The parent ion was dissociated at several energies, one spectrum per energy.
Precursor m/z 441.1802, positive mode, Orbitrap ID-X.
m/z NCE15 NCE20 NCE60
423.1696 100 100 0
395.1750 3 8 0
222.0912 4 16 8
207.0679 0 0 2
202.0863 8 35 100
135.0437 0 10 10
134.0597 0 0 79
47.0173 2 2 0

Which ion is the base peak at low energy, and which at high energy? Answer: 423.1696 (C27H23N2O3+) and 202.0863 (C12H12NO2+), respectively.
{"adduct": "[M+H]+", "fragments": "423.1696 C27H23N2O3+, 222.0912 C15H12NO+, 202.0863 C12H12NO2+, 134.0597 C8H8NO+", "formula": "C27H24N2O4", "smiles": "COc1ccc(-c2nc(CN3C(=O)C(O)(c4ccc(C)cc4)c4ccccc43)c(C)o2)cc1"}
